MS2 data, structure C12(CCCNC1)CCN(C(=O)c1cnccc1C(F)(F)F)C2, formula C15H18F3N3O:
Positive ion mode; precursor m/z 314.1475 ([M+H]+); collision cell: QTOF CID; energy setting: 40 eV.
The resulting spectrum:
Peak m/z	Rel. Int.	Annotation
79.055	0.06
95.086	0.08	C7H11+
96.082	0.06	C6H10N+
107.086	0.04
110.097	0.08	C7H12N+
124.113	0.15	C8H14N+
139.124	0.04	C8H15N2+
146.022	0.21	C6H3F3N+
174.017	1.00	C7H3F3NO+
314.148	0.17	C15H19F3N3O+
CCS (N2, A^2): 185.3
